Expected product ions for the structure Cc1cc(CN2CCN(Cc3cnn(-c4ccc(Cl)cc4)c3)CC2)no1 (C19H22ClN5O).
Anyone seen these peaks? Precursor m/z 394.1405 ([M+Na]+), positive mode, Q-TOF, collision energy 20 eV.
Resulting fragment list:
strong (>30%): 289.123 [C15H18ClN4+]
medium (5-30%): 191.033 193.035 217.076 290.133 291.107 291.112 [C16H13N5O+]
CCS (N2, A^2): 199.2
